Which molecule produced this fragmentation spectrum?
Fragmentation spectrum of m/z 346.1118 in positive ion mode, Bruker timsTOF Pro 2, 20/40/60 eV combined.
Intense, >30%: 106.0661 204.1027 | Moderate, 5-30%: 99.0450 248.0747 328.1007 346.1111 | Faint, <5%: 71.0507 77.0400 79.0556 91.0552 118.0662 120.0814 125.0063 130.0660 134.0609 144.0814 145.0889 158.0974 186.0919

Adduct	[M+H]+
Formula	C18H19NO4S
Groups	amide, benzene ring
Name	N-{2-[(benzenesulfonyl)methyl]phenyl}oxolane-3-carboxamide
Smiles	O=C(Nc1ccccc1CS(=O)(=O)c1ccccc1)C1CCOC1
